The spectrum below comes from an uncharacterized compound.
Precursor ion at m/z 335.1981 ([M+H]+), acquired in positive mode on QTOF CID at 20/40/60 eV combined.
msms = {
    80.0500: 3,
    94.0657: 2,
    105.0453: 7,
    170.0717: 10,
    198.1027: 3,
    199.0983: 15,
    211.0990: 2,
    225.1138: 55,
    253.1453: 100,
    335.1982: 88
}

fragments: 253.1453 C15H17N4+; 225.1138 C13H13N4+; 199.0983 C11H11N4+; 170.0717 C10H8N3+; 105.0453 C6H5N2+
formula: C19H22N6
rdbe: 12
groups: aniline nitrogen; pyridine; piperidine; pyrazole; pyrimidine
smiles: Cc1cnn(C2CCCN(c3cc(C)nc(-c4cccnc4)n3)C2)c1
